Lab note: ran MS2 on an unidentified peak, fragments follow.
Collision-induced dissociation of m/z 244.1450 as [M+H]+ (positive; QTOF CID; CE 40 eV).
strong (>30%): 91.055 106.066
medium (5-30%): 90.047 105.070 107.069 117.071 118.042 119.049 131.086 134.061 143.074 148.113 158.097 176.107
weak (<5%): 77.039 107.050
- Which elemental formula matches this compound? C14H17N3O
- Resolved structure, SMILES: c1cc(Cn2cccn2)ccc1C(=O)NC(C)C
- Which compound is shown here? N-(propan-2-yl)-4-[(1H-pyrazol-1-yl)methyl]benzamide
